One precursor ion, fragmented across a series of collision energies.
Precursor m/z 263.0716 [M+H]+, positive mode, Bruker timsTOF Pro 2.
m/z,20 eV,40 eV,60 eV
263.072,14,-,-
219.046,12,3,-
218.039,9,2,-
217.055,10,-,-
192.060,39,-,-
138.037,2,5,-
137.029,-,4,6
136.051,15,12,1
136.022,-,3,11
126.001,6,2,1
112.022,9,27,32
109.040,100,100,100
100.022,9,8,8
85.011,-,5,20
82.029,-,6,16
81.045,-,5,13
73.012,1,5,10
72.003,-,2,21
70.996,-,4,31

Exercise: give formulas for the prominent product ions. 219.046 C8H7N6S+, 112.022 C5H6NS+
Chemical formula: C10H10N6OS
Suggested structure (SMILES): Cc1cnc(Cn2nnc3c(cnn3C)c2=O)s1
